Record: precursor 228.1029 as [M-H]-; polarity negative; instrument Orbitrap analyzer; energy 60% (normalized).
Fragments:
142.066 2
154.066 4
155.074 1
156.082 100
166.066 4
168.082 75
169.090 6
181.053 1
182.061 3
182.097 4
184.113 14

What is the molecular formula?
C14H15NO2
What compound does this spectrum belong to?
2-(2,3,4,9-tetrahydro-1H-carbazol-1-yl)acetic acid
Give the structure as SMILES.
O=C(O)CC1CCCc2c1[nH]c1ccccc21
